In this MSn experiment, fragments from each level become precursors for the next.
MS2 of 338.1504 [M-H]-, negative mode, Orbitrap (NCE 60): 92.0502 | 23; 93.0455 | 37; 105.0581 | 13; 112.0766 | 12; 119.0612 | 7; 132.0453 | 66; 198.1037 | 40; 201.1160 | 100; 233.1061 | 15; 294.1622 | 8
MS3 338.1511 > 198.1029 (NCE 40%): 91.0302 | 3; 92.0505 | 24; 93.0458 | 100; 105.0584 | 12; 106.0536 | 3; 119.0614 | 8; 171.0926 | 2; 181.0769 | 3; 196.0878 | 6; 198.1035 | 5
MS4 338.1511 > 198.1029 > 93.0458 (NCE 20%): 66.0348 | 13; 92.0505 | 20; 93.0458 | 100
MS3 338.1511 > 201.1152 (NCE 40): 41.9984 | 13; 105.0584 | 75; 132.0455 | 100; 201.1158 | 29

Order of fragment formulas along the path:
C19H20N3O3- -(C7H8O3)-> C12H12N3- -(C7H7N)-> C5H5N2-
C19H20N3O3- -(C6H5N2O2)-> C13H15NO-
Formula	C19H21N3O3
Smiles	O=C(O)c1cccc(NCc2cccc(NC(=O)C3CCCC3)c2)n1
